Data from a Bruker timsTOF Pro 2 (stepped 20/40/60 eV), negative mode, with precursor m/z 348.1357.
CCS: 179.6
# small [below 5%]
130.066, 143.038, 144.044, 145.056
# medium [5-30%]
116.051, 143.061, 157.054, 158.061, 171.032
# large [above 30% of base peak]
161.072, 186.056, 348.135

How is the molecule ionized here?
[M-H]-
From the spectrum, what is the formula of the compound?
C20H19N3O3
Annotation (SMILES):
c1ccc2c(c1)N(C(=O)Cc1c[nH]c3cccc(OC)c13)C(C(N)=O)C2
